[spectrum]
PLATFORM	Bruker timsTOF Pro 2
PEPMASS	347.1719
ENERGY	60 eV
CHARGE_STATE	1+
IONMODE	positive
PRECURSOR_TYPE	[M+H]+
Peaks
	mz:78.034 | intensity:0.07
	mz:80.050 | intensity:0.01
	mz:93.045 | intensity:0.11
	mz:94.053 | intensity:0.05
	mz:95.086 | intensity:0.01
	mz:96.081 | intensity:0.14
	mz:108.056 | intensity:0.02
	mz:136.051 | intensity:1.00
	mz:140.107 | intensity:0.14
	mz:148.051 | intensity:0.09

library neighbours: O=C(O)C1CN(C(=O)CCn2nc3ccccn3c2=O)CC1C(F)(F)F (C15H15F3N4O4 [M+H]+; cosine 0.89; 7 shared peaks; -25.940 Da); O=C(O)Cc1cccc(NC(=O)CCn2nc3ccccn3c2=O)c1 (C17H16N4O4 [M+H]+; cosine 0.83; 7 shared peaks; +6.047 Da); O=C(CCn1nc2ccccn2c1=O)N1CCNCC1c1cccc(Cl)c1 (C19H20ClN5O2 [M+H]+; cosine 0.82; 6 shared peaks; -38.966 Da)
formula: C17H22N4O4
fragments: 148.051 C7H6N3O+; 140.107 C8H14NO+; 136.051 C6H6N3O+; 96.081 C6H10N+; 78.034 C5H4N+
rdbe: 9
smiles: C(Cn1nc2ccccn2c1=O)C(=O)N1CCCC(CCC(=O)O)C1
